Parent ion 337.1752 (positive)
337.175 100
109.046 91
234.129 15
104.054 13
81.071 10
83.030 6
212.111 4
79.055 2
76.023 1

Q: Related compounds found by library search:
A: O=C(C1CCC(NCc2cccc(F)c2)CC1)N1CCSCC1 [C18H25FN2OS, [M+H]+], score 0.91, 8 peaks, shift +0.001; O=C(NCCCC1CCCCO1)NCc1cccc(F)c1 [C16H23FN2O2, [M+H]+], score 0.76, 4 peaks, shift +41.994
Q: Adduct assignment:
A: [M+H]+
Q: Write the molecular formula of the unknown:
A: C18H25FN2OS
Q: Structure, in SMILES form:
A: O=C(C1CCC(NCc2ccc(F)cc2)CC1)N1CCSCC1
Q: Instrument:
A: Bruker timsTOF Pro 2
Q: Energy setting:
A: 20/40/60 eV combined
Q: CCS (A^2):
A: 183.1
